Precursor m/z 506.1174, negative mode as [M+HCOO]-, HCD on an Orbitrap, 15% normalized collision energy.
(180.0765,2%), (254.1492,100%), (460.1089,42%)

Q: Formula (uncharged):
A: C19H25ClFN3O5S
Q: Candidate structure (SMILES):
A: CCC(C)C(NC(=O)OC(C)(C)C)c1nnc(S(=O)(=O)Cc2c(F)cccc2Cl)o1
